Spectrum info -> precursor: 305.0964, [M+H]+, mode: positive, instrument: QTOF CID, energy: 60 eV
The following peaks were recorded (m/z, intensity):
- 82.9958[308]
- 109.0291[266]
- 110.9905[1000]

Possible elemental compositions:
C15H14ClFN4 (+0.1 ppm), C15H16N2O3S (+3.2 ppm), C13H18FO5P (+5.0 ppm), C12H17F5OS (-9.5 ppm); 60 CHNOPSFCl formulas within 10 ppm
Which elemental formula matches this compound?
C15H16N2O3S
Main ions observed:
110.9905 C5H3OS+, 109.0291 C6H5O2+, 82.9958 C4H3S+
State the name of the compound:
1-(5-methylfuran-2-carbonyl)-4-(thiophene-3-carbonyl)piperazine
Output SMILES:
Cc1ccc(C(=O)N2CCN(C(=O)c3ccsc3)CC2)o1
